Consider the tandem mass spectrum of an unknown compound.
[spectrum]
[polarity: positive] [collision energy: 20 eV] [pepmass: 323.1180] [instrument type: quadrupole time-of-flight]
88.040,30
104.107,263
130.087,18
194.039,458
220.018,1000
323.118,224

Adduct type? [M+H]+
Give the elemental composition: C14H18N4O3S
Write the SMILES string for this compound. CC(C)N(CCO)C(=O)Nc1nnc(C=Cc2ccco2)s1
